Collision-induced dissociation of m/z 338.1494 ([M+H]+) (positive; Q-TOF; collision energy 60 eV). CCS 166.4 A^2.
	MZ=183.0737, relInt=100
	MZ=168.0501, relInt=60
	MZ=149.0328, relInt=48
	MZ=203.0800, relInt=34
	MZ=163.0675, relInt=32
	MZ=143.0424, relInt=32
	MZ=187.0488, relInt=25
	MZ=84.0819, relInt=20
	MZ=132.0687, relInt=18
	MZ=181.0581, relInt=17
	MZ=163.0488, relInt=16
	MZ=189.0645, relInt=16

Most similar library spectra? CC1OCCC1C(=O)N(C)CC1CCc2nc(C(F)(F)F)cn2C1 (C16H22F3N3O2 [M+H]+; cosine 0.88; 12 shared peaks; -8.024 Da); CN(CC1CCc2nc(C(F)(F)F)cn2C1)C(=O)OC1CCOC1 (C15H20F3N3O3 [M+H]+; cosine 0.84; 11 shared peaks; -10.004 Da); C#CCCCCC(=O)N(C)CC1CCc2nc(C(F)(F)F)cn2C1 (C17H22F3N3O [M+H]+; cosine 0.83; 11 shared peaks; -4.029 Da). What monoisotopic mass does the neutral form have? 337.1413. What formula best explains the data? C14H19F4N3O2. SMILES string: CN(CC1CCc2nc(C(F)(F)F)cn2C1)C(=O)OCCCF. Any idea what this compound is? 3-fluoropropyl N-methyl-N-{[2-(trifluoromethyl)-5H,6H,7H,8H-imidazo[1,2-a]pyridin-6-yl]methyl}carbamate.
